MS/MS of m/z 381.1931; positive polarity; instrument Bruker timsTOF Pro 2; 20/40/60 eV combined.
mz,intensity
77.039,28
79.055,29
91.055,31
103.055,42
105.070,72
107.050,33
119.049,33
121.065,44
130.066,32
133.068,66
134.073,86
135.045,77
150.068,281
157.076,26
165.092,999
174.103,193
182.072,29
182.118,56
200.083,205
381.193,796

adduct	[M+H]+
neutral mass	380.1848
precursor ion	C21H25N4O3+
fragments	200.083 C11H10N3O+; 174.103 C10H12N3+; 165.092 C10H13O2+; 150.068 C7H8N3O+; 135.045 C8H7O2+
diagnostic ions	121.065 = methoxybenzyl; 107.050 = hydroxybenzyl
formula	C21H24N4O3
rdbe	12
groups	methoxy, urea, benzene ring, pyrazole
smiles	c1ccccc1-c1cn(C)nc1NC(=O)NCCc1ccc(OC)c(OC)c1
